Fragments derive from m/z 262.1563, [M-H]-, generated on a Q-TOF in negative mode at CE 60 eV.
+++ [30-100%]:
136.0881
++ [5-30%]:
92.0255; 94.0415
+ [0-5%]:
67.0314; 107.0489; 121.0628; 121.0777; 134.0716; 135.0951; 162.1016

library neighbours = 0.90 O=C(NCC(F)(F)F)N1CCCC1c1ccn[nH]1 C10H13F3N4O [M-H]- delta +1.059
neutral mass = 263.1634
candidate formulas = C14H21N3O2 (+0.8 ppm), C11H22FN3O3 (-3.6 ppm), C9H22ClN7 (+4.0 ppm), C12H26NO3P (-5.5 ppm); 7 CHNOPSFCl formulas within 10 ppm
formula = C14H21N3O2
smiles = CC(C)c1nccc(N2CCCCC2CC(=O)O)n1
